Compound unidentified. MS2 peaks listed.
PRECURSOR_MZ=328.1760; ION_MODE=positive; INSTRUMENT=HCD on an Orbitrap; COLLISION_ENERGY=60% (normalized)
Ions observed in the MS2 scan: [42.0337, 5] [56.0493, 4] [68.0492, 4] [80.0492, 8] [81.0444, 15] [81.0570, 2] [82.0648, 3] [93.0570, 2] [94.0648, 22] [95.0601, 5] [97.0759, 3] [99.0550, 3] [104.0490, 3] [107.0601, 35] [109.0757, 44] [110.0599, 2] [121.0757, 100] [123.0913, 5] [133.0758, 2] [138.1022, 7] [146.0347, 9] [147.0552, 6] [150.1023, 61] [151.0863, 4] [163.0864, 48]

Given [M+H]+, one obtains M = 328.1760 - 1.0073 = 327.1687 Da.
formula_candidates=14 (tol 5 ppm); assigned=C17H21N5O2; error=-2.4 ppm; rdbe=10
What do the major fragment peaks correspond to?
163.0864 C9H11N2O+, loss of C8H11N3O
150.1023 C8H12N3+, loss of C9H10N2O2
121.0757 C7H9N2+, loss of C10H13N3O2
109.0757 C6H9N2+, loss of C11H13N3O2
107.0601 C6H7N2+, loss of C11H15N3O2
The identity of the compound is CC(=O)Nc1cccc(NC(=O)CN2Cc3cn[nH]c3C(C)C2)c1, formula C17H21N5O2.
